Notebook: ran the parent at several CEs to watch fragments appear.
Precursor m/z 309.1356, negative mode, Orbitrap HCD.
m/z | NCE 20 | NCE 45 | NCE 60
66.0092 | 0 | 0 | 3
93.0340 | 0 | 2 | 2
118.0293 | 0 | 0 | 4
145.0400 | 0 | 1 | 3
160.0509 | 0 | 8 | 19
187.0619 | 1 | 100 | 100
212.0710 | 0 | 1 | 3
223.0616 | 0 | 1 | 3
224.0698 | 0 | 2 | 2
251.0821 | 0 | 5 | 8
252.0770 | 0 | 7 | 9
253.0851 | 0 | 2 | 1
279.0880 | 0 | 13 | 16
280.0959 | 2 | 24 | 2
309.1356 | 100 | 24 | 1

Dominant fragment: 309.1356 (C17H17N4O2-) at low energy, 187.0619 (C9H7N4O-) at high energy.
{"adduct": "[M-H]-", "fragments": "280.0959 C15H12N4O2-, 279.0880 C15H11N4O2-, 187.0619 C9H7N4O-, 160.0509 C8H6N3O-", "formula": "C17H18N4O2", "name": "9-(4-ethoxyphenyl)-5,6,7,9-tetrahydro[1,2,4]triazolo[5,1-b]quinazolin-8(4H)-one", "smiles": "c1cc(OCC)ccc1C1C2=C(CCCC2=O)Nc2ncnn21"}
